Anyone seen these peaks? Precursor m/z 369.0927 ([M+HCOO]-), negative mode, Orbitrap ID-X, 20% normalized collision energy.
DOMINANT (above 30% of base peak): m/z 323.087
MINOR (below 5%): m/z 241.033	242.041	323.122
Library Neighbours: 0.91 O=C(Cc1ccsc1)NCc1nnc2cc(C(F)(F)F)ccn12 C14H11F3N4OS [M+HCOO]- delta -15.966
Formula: C13H11F3N6O
Precursor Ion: C14H12F3N6O3-
Smiles: O=C(Cn1ccnc1)NCc1nnc2cc(C(F)(F)F)ccn12
